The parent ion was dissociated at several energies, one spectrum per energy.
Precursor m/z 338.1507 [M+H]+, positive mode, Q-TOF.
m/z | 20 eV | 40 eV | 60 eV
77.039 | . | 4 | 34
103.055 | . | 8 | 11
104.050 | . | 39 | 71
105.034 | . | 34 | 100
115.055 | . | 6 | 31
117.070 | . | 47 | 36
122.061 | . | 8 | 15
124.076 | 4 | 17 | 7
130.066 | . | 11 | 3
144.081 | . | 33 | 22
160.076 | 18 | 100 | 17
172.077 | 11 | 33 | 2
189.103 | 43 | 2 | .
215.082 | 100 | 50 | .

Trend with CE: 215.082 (C12H11N2O2+) dominant early, 105.034 (C7H5O+) dominant late.
Formula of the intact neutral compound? C19H19N3O3. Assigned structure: COc1ccc(NC(=O)NCCc2coc(-c3ccccc3)n2)cc1.
